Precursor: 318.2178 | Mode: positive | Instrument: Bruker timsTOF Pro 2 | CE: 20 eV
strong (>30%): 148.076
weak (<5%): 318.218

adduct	[M+H]+
candidate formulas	C18H27N3O2 (+0.6 ppm), C8H25F2N9O2 (+1.9 ppm), C15H28FN3O3 (-3.0 ppm); 11 CHNOPSFCl formulas within 10 ppm
formula	C18H27N3O2
fragments	148.076 C9H10NO+
rdbe	7
groups	amide; aniline nitrogen; benzene ring
smiles	CN(C)c1ccc(C(=O)NCCNC(=O)CC2CCCC2)cc1
